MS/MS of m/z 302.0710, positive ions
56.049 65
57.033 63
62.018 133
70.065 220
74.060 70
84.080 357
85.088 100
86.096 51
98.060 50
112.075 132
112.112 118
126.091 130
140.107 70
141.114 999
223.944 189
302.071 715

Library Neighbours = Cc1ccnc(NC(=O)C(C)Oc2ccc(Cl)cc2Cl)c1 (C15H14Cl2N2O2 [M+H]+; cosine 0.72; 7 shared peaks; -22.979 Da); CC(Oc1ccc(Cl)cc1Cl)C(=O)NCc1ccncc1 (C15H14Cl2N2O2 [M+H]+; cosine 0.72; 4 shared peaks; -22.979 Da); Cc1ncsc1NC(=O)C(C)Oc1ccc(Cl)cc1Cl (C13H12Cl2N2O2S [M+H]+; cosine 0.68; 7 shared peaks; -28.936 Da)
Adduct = [M+H]+
Neutral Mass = 301.0636
Candidate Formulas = C14H17Cl2NO2 (+0.3 ppm), C10H18ClFNO4P (-2.9 ppm), C11H13FN3O4P (+3.2 ppm), C11H18Cl2FNO3 (-3.5 ppm); 25 CHNOPSFCl formulas within 5 ppm
Formula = C14H17Cl2NO2
Fragments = 141.114 C8H15NO+; 84.080 C5H10N+; 70.065 C4H8N+
Instrument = Orbitrap ID-X
Collision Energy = NCE 20/30/60 merged
